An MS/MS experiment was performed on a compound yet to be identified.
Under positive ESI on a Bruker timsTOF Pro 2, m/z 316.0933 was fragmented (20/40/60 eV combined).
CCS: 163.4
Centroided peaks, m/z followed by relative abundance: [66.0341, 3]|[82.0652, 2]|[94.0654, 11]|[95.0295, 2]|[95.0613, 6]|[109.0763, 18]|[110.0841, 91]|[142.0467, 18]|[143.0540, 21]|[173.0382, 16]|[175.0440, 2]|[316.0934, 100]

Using [M+H]+, the arithmetic 316.0933 - 1.0073 gives 315.0860 Da for M.
Elemental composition C13H15F2N3O2S (+2.3 ppm, RDBE 7), picked from 51 formulas within 10 ppm.
Which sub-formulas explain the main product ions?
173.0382 C6H9N2O2S+, loss of C7H7F2N
142.0467 C7H6F2N+, loss of C6H10N2O2S
110.0841 C6H10N2+, loss of C7H6F2NO2S
109.0763 C6H9N2+, loss of C7H7F2NO2S
94.0654 C6H8N+, loss of C7H8F2N2O2S
Structural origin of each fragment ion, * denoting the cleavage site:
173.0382 *S(=O)(=O)c1c(C)nn(C)c1C
142.0467 *N(C)c1cc(F)ccc1F
110.0841 *c1c(C)nn(C)c1C
109.0763 *c1c(C)nn(C)c1C
The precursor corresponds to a C13H15F2N3O2S species with structure Cc1nn(C)c(C)c1S(=O)(=O)N(C)c1cc(F)ccc1F.
